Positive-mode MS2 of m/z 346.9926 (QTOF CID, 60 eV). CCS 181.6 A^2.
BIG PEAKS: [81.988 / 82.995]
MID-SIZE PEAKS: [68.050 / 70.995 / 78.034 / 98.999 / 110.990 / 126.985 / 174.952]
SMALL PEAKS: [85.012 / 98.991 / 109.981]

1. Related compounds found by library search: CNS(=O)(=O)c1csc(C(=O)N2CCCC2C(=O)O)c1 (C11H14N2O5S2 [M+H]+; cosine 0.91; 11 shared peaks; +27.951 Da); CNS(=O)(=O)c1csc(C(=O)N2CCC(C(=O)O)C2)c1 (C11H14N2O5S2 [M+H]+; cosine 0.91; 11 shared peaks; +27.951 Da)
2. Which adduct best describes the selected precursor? [M+H]+
3. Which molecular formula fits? C12H11ClN2O4S2
4. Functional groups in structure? amide; phenol; sulfonamide; benzene ring; thiophene; aryl chloride
5. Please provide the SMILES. CNS(=O)(=O)c1csc(C(=O)Nc2ccc(Cl)cc2O)c1
6. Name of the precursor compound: N-(4-chloro-2-hydroxyphenyl)-4-(methylsulfamoyl)thiophene-2-carboxamide
